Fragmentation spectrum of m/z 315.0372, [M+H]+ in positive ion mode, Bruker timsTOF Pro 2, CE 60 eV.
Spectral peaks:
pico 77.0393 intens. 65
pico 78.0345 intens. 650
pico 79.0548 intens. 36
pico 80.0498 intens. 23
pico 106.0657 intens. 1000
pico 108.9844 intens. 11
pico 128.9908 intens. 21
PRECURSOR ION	C13H13ClFN2O2S+
FORMULA	C13H12ClFN2O2S
RDBE	8
SMILES	CC(NS(=O)(=O)c1cccc(Cl)c1F)c1ccccn1
